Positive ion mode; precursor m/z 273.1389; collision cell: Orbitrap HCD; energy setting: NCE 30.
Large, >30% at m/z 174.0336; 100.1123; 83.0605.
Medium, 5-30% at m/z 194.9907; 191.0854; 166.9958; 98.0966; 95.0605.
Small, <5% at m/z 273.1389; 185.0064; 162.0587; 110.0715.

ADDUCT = [M+H]+
NEUTRAL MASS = 272.1307
FRAGMENTS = 174.0336 C5H8N3O2S+; 100.1123 C6H14N+; 83.0605 C4H7N2+
FORMULA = C11H20N4O2S
RDBE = 4
SMILES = Cc1[nH]ncc1CNS(=O)(=O)N1CCCCC1C
